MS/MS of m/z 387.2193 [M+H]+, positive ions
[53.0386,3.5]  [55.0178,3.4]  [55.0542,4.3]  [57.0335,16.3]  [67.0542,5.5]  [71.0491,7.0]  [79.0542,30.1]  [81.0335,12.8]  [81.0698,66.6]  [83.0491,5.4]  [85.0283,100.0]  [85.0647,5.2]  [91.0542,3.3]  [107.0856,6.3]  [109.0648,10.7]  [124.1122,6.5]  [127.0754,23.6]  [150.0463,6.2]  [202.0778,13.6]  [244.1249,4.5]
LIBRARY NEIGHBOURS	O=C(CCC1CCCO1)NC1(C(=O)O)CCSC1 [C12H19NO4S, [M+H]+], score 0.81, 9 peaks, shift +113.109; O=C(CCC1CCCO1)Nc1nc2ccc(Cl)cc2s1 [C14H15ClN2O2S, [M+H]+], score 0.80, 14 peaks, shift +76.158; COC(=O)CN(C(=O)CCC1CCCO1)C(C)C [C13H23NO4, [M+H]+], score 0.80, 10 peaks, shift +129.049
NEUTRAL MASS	386.2118
CANDIDATE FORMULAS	C21H27FN4O2 (+0.6 ppm), C17H32F2O7 (+1.1 ppm), C13H34N6O3S2 (-3.5 ppm), C16H27F5N4O (+3.9 ppm); 34 CHNOPSFCl formulas within 5 ppm
FORMULA	C21H27FN4O2
SMILES	N#Cc1cnc(N2CCC(C3(NC(=O)CCC4CCCO4)CC3)CC2)c(F)c1
INSTRUMENT	Orbitrap ID-X
COLLISION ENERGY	NCE 60%
